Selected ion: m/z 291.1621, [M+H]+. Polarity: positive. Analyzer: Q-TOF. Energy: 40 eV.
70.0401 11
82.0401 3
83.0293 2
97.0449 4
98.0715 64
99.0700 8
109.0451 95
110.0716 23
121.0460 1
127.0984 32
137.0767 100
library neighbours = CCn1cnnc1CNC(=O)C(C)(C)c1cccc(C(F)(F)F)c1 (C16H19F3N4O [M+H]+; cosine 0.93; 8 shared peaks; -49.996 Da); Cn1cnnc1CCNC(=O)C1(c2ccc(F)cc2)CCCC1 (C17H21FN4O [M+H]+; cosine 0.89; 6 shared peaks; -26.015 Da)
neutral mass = 290.1543
candidate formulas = C7H21ClF2N8 (+0.9 ppm), C15H19FN4O (+1.8 ppm), C18H18N4 (+5.8 ppm); 17 CHNOPSFCl formulas within 10 ppm
formula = C15H19FN4O
fragments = 137.0767 C9H10F+, 109.0451 C7H6F+, 98.0715 C4H8N3+
diagnostic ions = 109.0451 = fluorobenzyl
smiles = CCn1cnnc1CNC(=O)C(C)(C)c1ccc(F)cc1
